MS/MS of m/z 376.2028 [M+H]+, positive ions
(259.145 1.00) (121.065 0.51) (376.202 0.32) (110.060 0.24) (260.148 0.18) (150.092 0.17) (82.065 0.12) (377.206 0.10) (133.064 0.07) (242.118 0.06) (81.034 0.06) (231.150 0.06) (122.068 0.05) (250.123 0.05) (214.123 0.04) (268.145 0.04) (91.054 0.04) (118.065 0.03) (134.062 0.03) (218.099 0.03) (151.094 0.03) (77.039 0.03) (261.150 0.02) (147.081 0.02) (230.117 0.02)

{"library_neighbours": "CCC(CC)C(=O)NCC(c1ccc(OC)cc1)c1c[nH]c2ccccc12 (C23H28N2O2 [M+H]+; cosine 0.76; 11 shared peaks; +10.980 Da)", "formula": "C23H25N3O2", "fragments": "259.145 C15H19N2O2+, 150.092 C9H12NO+, 121.065 C8H9O+, 110.060 C6H8NO+, 82.065 C5H8N+", "smiles": "c1ccc2[nH]cc(C(CNC(=O)C34CC(CN3)C4)c3ccc(OC)cc3)c2c1", "instrument": "Bruker timsTOF Pro 2", "collision_energy": "20/40/60 eV combined", "ccs": "190.3"}
